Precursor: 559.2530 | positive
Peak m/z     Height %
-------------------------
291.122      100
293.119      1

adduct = [2M+Na]+
formula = C15H16N4O
instrument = Bruker timsTOF Pro 2
collision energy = 20 eV
ccs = 242.6
